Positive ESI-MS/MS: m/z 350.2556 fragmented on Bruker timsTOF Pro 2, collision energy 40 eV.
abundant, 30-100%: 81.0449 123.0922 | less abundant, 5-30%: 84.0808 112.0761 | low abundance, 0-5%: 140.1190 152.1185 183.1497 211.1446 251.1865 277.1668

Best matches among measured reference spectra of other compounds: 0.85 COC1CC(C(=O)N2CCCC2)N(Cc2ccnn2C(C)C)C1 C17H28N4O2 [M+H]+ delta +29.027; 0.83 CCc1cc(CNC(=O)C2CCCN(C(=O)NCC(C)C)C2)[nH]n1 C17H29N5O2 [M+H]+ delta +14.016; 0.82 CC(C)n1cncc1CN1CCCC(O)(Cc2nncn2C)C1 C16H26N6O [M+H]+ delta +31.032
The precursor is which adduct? [M+H]+
Possible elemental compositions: C18H31N5O2 (+1.6 ppm), C15H32FN5O3 (-1.7 ppm), C16H36N3O3P (-3.2 ppm), C17H36ClN3O2 (-3.7 ppm); 12 CHNOPSFCl formulas within 10 ppm
Predicted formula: C18H31N5O2
Fragment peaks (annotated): 211.1446 C11H19N2O2+, 123.0922 C7H11N2+, 112.0761 C6H10NO+, 84.0808 C5H10N+, 81.0449 C4H5N2+
Deduced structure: N(CC(C)C)C(=O)N1CCCC(C(=O)NCc2ccn(C(C)C)n2)C1
